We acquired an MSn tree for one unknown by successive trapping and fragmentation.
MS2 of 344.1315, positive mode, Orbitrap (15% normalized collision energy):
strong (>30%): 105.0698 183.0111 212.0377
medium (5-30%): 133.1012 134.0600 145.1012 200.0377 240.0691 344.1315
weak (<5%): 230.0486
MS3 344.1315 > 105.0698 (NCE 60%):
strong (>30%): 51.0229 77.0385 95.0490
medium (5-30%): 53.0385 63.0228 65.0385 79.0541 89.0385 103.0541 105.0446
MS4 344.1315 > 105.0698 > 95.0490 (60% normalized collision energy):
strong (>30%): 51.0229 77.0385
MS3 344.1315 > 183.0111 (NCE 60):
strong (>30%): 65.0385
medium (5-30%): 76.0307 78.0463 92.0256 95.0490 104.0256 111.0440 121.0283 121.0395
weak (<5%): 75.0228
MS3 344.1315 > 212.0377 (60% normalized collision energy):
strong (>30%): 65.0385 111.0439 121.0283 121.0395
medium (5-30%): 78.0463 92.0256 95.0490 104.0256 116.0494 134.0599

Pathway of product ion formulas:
C19H22NO3S+ -(C11H15N)-> C8H7O3S+
C19H22NO3S+ -(C10H12)-> C9H10NO3S+
Which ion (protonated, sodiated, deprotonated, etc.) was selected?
[M+H]+
What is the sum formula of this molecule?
C19H21NO3S
Proposed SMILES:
c1cc(C(=O)N2CC(C)(C)C2c2ccccc2)ccc1S(C)(=O)=O
